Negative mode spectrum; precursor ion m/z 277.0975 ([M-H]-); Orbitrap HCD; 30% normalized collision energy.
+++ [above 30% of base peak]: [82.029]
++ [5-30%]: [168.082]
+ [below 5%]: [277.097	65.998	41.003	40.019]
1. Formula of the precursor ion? C17H13N2O2-
2. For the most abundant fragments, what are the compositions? 168.082 C12H10N-, 82.029 C4H4NO-
3. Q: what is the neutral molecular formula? C17H14N2O2
4. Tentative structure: CC(O)=C(C#N)C(=O)Nc1ccc(-c2ccccc2)cc1
5. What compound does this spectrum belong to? hDHODH-IN-1
